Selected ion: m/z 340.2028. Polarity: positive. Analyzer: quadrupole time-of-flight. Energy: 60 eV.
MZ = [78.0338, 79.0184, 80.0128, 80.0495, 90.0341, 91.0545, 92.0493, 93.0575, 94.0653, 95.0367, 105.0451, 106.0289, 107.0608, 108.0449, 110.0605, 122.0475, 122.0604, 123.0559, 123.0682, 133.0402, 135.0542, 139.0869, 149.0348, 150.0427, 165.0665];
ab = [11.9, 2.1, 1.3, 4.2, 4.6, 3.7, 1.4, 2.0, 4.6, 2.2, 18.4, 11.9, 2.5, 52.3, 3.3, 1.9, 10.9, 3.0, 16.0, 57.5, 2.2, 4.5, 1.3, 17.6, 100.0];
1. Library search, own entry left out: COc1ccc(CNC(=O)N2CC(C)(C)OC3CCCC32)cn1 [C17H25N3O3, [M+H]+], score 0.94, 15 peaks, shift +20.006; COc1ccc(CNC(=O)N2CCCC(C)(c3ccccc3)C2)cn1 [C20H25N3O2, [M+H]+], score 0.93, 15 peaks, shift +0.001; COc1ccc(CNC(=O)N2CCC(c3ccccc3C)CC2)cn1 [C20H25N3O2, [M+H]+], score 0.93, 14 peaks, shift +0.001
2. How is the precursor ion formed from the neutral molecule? [M+H]+
3. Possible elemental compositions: C20H25N3O2 (+2.5 ppm), C17H29ClF3N (+4.3 ppm), C15H31FNO4P (-5.7 ppm); 29 CHNOPSFCl formulas within 10 ppm
4. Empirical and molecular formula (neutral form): C20H25N3O2
5. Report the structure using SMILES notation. C(=O)(NCc1ccc(OC)nc1)NC1CCC(c2ccccc2)CC1
